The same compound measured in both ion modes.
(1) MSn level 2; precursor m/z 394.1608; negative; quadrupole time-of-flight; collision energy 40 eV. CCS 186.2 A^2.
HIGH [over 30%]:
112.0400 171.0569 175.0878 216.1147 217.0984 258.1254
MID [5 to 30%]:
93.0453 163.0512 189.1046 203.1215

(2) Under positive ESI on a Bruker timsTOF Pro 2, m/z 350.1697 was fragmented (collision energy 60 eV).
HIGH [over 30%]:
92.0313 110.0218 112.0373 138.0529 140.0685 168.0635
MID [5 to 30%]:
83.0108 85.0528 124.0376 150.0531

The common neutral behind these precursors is 349.1626 from 394.1608 as [M+HCOO]-; 349.1624 from 350.1697 as [M+H]+.
- Empirical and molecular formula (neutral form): C15H22F3N3O3
- Major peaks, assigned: from the [M+HCOO]- precursor, 217.0984 C12H13N2O2-, 216.1147 C12H14N3O-, 175.0878 C10H11N2O-, 112.0400 C5H6NO2-, 93.0453 C5H5N2-
- Give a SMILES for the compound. Cc1noc(C)c1C(C)CNC(=O)C1COCCN1CC(F)(F)F
- Compound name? N-[2-(3,5-dimethyl-1,2-oxazol-4-yl)propyl]-4-(2,2,2-trifluoroethyl)morpholine-3-carboxamide
